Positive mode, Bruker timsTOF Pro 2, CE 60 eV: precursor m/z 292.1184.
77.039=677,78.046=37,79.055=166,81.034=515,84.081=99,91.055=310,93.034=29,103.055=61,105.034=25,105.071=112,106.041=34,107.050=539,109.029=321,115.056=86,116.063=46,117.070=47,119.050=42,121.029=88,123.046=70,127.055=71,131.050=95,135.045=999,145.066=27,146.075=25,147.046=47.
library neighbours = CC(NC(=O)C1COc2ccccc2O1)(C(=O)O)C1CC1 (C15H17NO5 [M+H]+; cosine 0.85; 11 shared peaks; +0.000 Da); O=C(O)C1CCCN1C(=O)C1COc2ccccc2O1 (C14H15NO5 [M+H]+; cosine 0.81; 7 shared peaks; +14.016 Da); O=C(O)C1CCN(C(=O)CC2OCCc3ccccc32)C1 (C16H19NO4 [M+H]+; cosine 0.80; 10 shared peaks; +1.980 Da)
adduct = [M+H]+
formula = C15H17NO5
diagnostic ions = 77.039 = phenyl
smiles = O=C(O)CN(CC1CC1)C(=O)C1COc2ccccc2O1
